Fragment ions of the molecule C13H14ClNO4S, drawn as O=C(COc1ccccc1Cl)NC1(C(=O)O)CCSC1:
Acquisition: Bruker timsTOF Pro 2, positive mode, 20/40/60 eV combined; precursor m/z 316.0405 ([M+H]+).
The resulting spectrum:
intense (30-100%) at m/z 110.9998, 141.0103, 270.0358.
moderate (5-30%) at m/z 77.0383, 85.0103, 113.0153, 114.0375.
